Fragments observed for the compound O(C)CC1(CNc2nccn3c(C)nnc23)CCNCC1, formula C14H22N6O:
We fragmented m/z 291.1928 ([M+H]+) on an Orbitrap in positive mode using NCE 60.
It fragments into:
42.0338 24 C2H4N+
44.0495 10 C2H6N+
55.0542 13 C4H7+
68.0494 10 C4H6N+
79.0541 11 C6H7+
81.0698 19 C6H9+
82.0650 31 C5H8N+
94.0399 13
108.0807 11 C7H10N+
109.0508 13
110.0963 54 C7H12N+
121.0508 66 C5H5N4+
135.0665 14 C6H7N4+
142.1226 100 C8H16NO+
150.0774 23 C6H8N5+
162.0774 47 C7H8N5+
